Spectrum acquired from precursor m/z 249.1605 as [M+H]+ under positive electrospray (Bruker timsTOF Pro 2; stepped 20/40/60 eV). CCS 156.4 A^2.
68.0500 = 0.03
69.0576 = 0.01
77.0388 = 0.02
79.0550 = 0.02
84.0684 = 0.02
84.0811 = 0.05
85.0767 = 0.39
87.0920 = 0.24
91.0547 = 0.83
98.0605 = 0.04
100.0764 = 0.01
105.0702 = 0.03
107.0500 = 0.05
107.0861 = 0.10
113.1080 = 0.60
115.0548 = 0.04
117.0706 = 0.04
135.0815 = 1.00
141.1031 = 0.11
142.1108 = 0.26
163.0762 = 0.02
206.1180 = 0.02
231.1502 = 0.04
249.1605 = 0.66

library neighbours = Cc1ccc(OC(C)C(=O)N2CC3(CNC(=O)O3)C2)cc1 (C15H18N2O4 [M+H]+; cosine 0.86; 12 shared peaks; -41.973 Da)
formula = C14H20N2O2
groups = amide, secondary amine, benzene ring, piperazine
smiles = Cc1ccccc1OC(C)C(=O)N1CCNCC1
